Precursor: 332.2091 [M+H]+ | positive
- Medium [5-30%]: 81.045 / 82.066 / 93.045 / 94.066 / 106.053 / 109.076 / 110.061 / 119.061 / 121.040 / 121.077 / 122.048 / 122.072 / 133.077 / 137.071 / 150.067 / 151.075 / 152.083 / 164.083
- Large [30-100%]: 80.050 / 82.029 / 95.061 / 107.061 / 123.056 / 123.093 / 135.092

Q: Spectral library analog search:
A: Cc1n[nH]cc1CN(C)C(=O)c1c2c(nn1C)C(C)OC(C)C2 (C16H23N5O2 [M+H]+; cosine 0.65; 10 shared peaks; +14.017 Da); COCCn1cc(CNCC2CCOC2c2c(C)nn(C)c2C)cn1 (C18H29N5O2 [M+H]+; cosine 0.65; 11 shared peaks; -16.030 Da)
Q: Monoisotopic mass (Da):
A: 331.2008
Q: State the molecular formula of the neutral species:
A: C17H25N5O2
Q: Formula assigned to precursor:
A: C17H26N5O2+
Q: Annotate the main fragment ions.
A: 135.092 C8H11N2+; 123.093 C7H11N2+; 123.056 C6H7N2O+; 109.076 C6H9N2+; 107.061 C6H7N2+; 95.061 C5H7N2+; 93.045 C5H5N2+; 80.050 C5H6N+
Q: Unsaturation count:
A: 8
Q: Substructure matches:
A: methoxy, piperidine, pyrazole, pyrimidine
Q: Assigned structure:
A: CCn1cc(C2CCN(c3cc(OC)nc(COC)n3)CC2)cn1
Q: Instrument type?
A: Bruker timsTOF Pro 2
Q: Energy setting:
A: 60 eV
Q: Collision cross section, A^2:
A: 187.1
